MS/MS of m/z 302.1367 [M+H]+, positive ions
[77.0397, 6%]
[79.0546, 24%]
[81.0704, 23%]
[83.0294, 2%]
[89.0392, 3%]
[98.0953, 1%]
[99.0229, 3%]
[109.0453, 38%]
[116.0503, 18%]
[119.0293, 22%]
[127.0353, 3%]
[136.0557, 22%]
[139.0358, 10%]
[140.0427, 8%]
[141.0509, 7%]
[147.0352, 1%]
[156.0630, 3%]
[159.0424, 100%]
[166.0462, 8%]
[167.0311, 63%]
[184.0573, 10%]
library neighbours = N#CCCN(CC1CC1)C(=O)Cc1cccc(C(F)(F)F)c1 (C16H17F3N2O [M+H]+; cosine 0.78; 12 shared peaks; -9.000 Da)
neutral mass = 301.1290
formula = C15H18F3NO2
fragments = 159.0424 C8H6F3+; 109.0453 C7H6F+; 79.0546 C6H7+
smiles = N(C(=O)Cc1cccc(C(F)(F)F)c1)C1CCC(O)CC1
name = N-(4-hydroxycyclohexyl)-2-[3-(trifluoromethyl)phenyl]acetamide
instrument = Bruker timsTOF Pro 2
collision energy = 60 eV
ccs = 169.6
